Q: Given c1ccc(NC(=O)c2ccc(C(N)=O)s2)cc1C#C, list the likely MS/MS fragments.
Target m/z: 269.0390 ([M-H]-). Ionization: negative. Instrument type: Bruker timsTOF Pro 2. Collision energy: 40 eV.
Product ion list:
large (> 30 %) at m/z 126.002.
medium (5–30 %) at m/z 82.995	142.031.
small (≤ 5 %) at m/z 92.014.
